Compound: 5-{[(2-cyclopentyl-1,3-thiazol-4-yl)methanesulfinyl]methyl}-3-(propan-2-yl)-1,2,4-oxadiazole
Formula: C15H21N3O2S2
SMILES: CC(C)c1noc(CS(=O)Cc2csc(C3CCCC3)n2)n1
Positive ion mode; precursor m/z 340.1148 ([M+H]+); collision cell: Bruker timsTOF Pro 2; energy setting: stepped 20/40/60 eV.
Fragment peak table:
dominant: 166.069 [C9H12NS+], 167.077 [C9H13NS+]. intermediate: 70.995, 96.081, 168.075, 169.073, 322.104 [C15H20N3OS2+]. minor: 134.097, 138.038 [C7H8NS+], 184.079, 215.044 [C9H13NOS2+], 280.058 [C12H14N3OS2+].
